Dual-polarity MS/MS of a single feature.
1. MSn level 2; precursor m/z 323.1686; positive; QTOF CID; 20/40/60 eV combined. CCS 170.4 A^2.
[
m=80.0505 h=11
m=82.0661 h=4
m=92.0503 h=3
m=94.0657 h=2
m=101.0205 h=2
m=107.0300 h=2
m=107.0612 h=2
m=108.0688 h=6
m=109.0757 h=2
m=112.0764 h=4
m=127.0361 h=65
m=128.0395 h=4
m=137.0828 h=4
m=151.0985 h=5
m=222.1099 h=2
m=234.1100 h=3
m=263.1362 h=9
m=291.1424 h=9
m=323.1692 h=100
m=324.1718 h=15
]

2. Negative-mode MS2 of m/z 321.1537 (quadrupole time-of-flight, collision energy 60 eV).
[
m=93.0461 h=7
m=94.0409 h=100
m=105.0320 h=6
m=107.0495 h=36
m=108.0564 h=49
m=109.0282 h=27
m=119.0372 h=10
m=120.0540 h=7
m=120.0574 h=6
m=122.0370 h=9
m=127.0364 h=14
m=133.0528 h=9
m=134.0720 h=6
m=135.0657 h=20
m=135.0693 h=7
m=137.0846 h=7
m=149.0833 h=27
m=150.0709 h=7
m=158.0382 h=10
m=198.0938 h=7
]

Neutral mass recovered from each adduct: 322.1613 from 323.1686 as [M+H]+, 322.1610 from 321.1537 as [M-H]-.
- What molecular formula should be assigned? C16H20F2N4O
- Peak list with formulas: from the [M+H]+ precursor, 291.1424 C15H17F2N4+; 127.0361 C7H5F2+; 112.0764 C6H10NO+; 82.0661 C5H8N+
- Putative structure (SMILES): C1(c2c[nH]nn2)CN(CCCc2c(F)cccc2F)CC1OC
- Structure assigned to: 4-[(3S,4S)-1-[3-(2,6-difluorophenyl)propyl]-4-methoxypyrrolidin-3-yl]-1H-1,2,3-triazole
